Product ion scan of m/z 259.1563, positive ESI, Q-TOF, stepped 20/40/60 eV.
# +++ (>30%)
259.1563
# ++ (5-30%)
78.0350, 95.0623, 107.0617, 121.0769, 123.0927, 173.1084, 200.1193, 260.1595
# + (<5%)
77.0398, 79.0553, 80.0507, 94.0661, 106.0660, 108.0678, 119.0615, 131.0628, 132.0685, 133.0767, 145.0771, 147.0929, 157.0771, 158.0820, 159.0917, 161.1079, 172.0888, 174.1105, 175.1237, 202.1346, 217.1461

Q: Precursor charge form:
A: [M+H]+
Q: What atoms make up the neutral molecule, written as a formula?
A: C14H18N4O
Q: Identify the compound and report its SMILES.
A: Cc1nc(CC2CCCN(c3ccccn3)C2)no1
